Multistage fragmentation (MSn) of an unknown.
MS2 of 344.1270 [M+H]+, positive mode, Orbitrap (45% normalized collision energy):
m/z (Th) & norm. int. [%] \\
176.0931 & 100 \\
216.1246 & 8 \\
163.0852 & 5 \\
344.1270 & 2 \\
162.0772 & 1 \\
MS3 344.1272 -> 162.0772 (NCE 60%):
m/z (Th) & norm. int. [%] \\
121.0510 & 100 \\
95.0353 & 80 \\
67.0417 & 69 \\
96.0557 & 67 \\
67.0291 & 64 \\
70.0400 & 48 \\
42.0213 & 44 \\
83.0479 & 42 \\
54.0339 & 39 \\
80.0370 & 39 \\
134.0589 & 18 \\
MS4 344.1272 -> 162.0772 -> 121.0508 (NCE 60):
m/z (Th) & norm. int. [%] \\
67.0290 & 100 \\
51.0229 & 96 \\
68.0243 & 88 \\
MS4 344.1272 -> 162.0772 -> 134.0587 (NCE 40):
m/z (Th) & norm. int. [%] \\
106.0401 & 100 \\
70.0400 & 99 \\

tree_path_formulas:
C17H19ClN5O+ -(C10H11ClO)-> C7H8N5+ -(C2H3N)-> C5H5N4+
C17H19ClN5O+ -(C10H11ClO)-> C7H8N5+ -(CH2N)-> C6H6N4+
So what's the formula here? C17H18ClN5O
Please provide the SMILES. C1(Oc2ccc(Cl)cc2)CCN(c2cc(CC)nc3ncnn23)C1
Name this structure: 3-(4-chlorophenoxy)-1-{5-ethyl-[1,2,4]triazolo[1,5-a]pyrimidin-7-yl}pyrrolidine
